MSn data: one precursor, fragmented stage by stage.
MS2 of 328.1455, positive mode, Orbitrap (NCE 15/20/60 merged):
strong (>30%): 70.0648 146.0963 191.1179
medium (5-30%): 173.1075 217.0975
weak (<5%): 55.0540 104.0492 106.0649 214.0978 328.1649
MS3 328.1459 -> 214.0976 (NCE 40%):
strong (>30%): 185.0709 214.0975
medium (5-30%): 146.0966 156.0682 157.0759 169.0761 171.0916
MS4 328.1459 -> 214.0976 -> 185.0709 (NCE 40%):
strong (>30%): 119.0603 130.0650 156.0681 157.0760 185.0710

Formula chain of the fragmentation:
C18H19FN3O2+ -(C6H7FO)-> C12H12N3O+ -(CH3N)-> C11H9N2O+
Q: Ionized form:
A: [M+H]+
Q: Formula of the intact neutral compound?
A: C18H18FN3O2
Q: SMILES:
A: O=C(Nc1cccc(F)c1)NC1CCCN(c2ccccc2)C1=O
